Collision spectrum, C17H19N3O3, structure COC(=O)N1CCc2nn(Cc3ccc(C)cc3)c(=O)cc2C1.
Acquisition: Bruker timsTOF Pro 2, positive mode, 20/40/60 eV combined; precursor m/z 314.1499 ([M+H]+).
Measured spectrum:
- high (> 30 %): 105.0702
- mid (5–30 %): 77.0386, 79.0542, 103.0544, 314.1502
- low (≤ 5 %): 210.0881
